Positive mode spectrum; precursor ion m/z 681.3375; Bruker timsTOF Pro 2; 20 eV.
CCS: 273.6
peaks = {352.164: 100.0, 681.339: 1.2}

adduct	[2M+Na]+
formula	C18H23N3O3
fragments	352.164 C18H23N3NaO3+
